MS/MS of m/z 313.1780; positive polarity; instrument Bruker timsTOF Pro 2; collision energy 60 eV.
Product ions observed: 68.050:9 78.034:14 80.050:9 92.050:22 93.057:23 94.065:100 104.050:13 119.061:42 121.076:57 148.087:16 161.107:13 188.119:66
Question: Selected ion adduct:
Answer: [M+H]+
Question: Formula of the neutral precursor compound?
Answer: C16H20N6O
Question: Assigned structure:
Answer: CC(=O)Nc1ccn(C2CCN(c3ccnc(C4CC4)n3)C2)n1
